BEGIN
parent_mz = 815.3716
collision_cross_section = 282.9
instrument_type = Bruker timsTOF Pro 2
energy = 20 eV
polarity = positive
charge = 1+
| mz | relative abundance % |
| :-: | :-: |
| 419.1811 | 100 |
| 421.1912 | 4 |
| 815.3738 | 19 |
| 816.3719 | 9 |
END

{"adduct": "[2M+Na]+", "formula": "C20H24N6O3", "fragments": "419.1811 C20H24N6NaO3+"}
